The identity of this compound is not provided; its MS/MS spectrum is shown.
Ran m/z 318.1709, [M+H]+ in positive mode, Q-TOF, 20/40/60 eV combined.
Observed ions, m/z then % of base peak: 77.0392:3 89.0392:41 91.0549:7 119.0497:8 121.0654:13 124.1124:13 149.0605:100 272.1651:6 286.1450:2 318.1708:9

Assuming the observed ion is [M+H]+, M is 318.1709 - 1.0073 = 317.1636 Da.
We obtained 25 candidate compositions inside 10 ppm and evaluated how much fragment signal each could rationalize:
C11H23N7O2S +0.7 ppm, 100%
C18H23NO4 +2.9 ppm, 100%
C12H24N5O3P +6.1 ppm, 100%
Coverage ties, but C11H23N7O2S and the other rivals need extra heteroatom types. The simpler C18H23NO4 is right (+2.9 ppm; RDBE 8).
Given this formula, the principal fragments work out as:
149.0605 C9H9O2+, loss of C9H15NO2
124.1124 C8H14N+, loss of C10H10O4
121.0654 C8H9O+, loss of C10H15NO3
119.0497 C8H7O+, loss of C10H17NO3
89.0392 C7H5+, loss of C11H19NO4
Here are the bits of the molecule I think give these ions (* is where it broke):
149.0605 *C(=O)c1cccc(COC)c1
124.1124 *C1CC2CCCCC2N1*
121.0654 *c1cccc(COC)c1
119.0497 *c1cccc(COC)c1
Taken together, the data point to COCc1cccc(C(=O)N2C(C(=O)O)CC3CCCCC32)c1 (C18H23NO4).
Any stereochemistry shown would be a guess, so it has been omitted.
